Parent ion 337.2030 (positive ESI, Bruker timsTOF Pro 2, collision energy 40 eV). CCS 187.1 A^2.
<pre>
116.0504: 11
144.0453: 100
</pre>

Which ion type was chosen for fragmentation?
[M+H]+
Candidate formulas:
C17H25FN4O2 (-1.3 ppm), C20H24N4O (+2.1 ppm), C10H22F2N10O (+3.3 ppm), C12H28N6O3S (+4.1 ppm); 25 CHNOPSFCl formulas within 10 ppm
Which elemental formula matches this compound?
C20H24N4O
Peak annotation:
144.0453 C9H6NO+; 116.0504 C8H6N+
The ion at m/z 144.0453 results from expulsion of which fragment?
C11H19N3
Enter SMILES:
CC(C)c1nccn1C1CCCN(C(=O)c2ccc3cc[nH]c3c2)C1
